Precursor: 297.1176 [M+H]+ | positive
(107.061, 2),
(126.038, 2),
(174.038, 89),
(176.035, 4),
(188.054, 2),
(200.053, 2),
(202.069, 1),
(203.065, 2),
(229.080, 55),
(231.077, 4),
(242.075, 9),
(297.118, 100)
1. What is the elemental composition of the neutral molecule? C16H16N4S
2. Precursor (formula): C16H17N4S+
3. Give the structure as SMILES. c1ccc(-c2nc(CN3CC(n4cccn4)C3)cs2)cc1
4. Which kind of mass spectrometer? Bruker timsTOF Pro 2
5. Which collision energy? 20 eV
6. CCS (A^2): 169.9
